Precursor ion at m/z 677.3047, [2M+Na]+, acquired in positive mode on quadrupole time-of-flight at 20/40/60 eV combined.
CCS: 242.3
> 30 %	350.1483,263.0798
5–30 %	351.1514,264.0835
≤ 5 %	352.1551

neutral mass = 327.1583
formula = C18H21N3O3
smiles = Cc1ccc(Cn2cccc(NC(=O)N3CCC(O)C3)c2=O)cc1
